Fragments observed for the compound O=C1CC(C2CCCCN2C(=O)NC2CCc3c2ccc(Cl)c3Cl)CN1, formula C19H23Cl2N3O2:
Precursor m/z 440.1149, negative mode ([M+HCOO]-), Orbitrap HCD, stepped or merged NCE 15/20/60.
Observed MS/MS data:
<mz_array>41.9983 44.9978 52.0191 138.0929 144.9621 165.1038 167.1192 182.9777 197.9880 394.1096</mz_array>
<intensity_array>8 50 10 2 8 3 10 10 3 100</intensity_array>
<ann>"CNO-" "" "C3H2N-" "C8H12NO-" "C6H3Cl2-" "C9H13N2O-" "C9H15N2O-" "C9H5Cl2-" "C9H6Cl2N-" "C19H22Cl2N3O2-"</ann>
